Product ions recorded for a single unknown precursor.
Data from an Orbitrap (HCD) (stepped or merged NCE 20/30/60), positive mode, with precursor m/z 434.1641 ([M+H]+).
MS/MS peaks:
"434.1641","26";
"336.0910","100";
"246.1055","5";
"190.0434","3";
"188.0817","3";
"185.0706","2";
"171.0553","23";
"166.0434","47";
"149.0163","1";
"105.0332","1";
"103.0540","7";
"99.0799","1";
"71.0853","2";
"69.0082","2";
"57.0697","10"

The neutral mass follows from [M+H]+ as 434.1641 - 1.0073 = 433.1568 Da.
87 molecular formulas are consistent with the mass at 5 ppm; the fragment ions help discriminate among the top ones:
C22H25ClFN3O3 -0.1 ppm, 100%
C23H23N5O2S -1.0 ppm, 100%
C17H22F3N5O5 -1.1 ppm, 100%
C20H21F2N5O4 +1.5 ppm, 100%
Peak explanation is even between C23H23N5O2S and C17H22F3N5O5. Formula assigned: C23H23N5O2S (-1.0 ppm, RDBE 15).
Subformula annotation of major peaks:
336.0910 C17H14N5OS+, loss of C6H10O
246.1055 C13H16N3S+, loss of C10H8N2O2
171.0553 C10H7N2O+, loss of C13H17N3OS
166.0434 C7H8N3S+, loss of C16H16N2O2
57.0697 C4H9+, loss of C19H15N5O2S; butyl cation
The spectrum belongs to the C23H23N5O2S compound c1ccc(-c2cc(NC(=O)CC(C)(C)C)n(-c3nc(=O)cc(-c4ccccc4)[nH]3)n2)s1.
